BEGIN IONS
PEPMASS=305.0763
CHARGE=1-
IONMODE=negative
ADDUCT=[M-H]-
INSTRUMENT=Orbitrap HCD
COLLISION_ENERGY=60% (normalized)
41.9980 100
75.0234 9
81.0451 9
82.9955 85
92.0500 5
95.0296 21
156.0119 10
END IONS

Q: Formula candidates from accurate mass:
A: C15H15FN2O2S (-0.8 ppm), C7H19FN4O4S2 (+1.3 ppm), C18H14N2OS (+2.9 ppm), C9H18Cl2F2N4O (+3.3 ppm); 30 CHNOPSFCl formulas within 5 ppm
Q: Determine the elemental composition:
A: C15H15FN2O2S
Q: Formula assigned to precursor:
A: C15H14FN2O2S-
Q: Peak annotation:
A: 95.0296 C6H4F-; 82.9955 C4H3S-; 81.0451 C4H5N2-; 75.0234 C6H3-; 41.9980 CNO-
Q: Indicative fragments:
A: 41.9980 = cyanate
Q: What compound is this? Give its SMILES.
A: N(CCCNC(=O)c1cccs1)C(=O)c1ccccc1F
Q: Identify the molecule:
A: N-(3-{[(2-fluorophenyl)carbonyl]amino}propyl)thiophene-2-carboxamide
